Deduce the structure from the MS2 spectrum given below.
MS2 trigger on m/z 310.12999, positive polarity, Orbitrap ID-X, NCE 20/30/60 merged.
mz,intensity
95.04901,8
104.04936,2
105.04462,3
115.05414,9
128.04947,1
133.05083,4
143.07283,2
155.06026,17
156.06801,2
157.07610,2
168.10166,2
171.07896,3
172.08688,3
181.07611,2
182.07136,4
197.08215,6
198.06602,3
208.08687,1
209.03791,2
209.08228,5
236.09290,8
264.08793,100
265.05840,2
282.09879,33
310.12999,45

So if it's [M+H]+, the molecule itself is 310.12999 - 1.0073 = 309.1227 Da.
Searched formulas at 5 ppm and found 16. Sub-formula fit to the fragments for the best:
C16H15N5O2 +0.4 ppm, 99%
C8H17ClFN9O -0.5 ppm, 82%
C11H16ClN9 +3.2 ppm, 83%
C13H16FN5O3 -3.2 ppm, 85%
Chosen: C16H15N5O2. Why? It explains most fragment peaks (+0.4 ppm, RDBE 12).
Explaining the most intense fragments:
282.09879 C14H12N5O2+, loss of ethylene (C2H4)
264.08793 C14H10N5O+, loss of ethanol (C2H6O)
236.09290 C13H10N5+, loss of C3H6O2 (methyl acetate or propionic acid)
155.06026 C10H7N2+, loss of C6H9N3O2
105.04462 C6H5N2+, loss of C10H11N3O2
We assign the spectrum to ethyl 5-amino-1-(6-phenyl-3-pyridazinyl)-1H-pyrazole-4-carboxylate, formula C16H15N5O2, SMILES n1nc(-n2ncc(C(=O)OCC)c2N)ccc1-c1ccccc1.
